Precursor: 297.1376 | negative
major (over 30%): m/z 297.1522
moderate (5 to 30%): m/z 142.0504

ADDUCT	[M+Cl]-
NEUTRAL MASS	262.1681
CANDIDATE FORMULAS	C15H22N2O2 (+0.3 ppm), C8H22N8S (-2.3 ppm), C10H23ClN6 (+3.5 ppm), C12H23FN2O3 (-4.1 ppm)
FORMULA	C15H22N2O2
INSTRUMENT	Orbitrap ID-X
COLLISION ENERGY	NCE 20%
